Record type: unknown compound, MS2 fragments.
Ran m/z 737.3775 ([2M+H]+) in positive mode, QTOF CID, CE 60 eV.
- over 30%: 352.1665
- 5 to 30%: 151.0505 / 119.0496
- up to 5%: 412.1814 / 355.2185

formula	C20H24N4O3
smiles	Cc1ccc(C(=O)NC2CCN(C(=O)c3cc(C(N)=O)cn3C)CC2)cc1
